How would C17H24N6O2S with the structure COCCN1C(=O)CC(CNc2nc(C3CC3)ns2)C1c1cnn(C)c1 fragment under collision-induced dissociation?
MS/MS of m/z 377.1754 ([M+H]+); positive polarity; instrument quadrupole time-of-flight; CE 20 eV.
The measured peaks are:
DOMINANT: 154.0868 [C8H12NO2+]; 224.1401 [C11H18N3O2+]; 302.1076 [C14H16N5OS+]; 377.1758 [C17H25N6O2S+]. INTERMEDIATE: 95.0608 [C5H7N2+]; 142.0865 [C7H12NO2+]; 149.0713 [C8H9N2O+]; 154.0443 [C6H8N3S+]; 192.1140 [C10H14N3O+]; 204.1138 [C11H14N3O+]; 236.1401 [C12H18N3O2+]; 304.1057.
